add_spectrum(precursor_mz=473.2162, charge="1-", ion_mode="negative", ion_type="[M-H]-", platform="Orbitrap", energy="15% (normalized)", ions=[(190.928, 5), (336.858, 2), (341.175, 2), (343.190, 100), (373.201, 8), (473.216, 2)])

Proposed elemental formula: C26H34O8
Ring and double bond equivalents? 10
Predicted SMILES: CC1CC2C(C(O)CC3(C)C2CCC3(O)C(=O)COC(=O)CCC(=O)O)C2(C)C=CC(=O)C=C12
Any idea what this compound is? Methylprednisolone hemisuccinate
